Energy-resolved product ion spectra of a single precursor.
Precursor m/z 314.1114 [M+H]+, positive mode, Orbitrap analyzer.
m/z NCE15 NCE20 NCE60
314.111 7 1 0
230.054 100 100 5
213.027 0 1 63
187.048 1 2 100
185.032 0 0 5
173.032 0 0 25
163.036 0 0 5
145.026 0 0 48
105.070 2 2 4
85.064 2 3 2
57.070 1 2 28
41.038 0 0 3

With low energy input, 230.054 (C9H7F3N3O+) is the prominent product ion; with high energy input, 187.048 (C8H6F3N2+) is.
MS2 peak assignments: 230.054 C9H7F3N3O+, 213.027 C9H4F3N2O+, 187.048 C8H6F3N2+, 145.026 C7H4F3+, 57.070 C4H9+
Proposed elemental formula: C14H14F3N3O2
Can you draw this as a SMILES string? CCCCC(=O)Nc1nnc(-c2ccc(C(F)(F)F)cc2)o1
